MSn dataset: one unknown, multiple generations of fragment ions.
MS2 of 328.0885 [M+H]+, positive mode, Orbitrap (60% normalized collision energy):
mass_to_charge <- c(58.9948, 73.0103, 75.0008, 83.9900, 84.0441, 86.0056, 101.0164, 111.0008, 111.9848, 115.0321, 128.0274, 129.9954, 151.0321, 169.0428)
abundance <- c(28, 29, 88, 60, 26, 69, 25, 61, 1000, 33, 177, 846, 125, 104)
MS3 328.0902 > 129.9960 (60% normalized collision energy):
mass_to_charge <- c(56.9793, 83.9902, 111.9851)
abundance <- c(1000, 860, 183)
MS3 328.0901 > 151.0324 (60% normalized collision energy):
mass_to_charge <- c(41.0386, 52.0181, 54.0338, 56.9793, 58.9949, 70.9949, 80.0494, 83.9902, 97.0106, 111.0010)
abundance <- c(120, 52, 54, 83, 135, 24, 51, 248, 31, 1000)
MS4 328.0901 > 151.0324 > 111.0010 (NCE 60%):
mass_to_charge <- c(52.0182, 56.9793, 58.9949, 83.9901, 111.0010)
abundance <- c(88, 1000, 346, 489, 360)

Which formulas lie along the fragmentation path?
C12H18N5O2S2+ -(C5H11N3O2S)-> C7H7N2S+ -(C3H4)-> C4H3N2S+
- What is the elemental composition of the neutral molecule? C12H17N5O2S2
- SMILES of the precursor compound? c1(CCOC)nsc(NC(C)CNC(=O)c2ccsn2)n1
